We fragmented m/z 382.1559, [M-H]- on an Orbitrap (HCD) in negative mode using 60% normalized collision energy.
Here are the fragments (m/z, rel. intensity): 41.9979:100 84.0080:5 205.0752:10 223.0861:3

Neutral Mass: 383.1634
Formula: C24H21N3O2
Fragments: 41.9979 CNO-
Groups: amide, alcohol, benzene ring, pyridine
Smiles: O=C(NC(CO)Cc1ccccc1)c1cc(-c2ccccn2)nc2ccccc12
